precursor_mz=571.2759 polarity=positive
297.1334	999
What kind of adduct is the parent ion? [2M+Na]+. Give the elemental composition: C14H18N4O2. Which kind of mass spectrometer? Bruker timsTOF Pro 2. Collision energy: 40 eV. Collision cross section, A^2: 234.3.
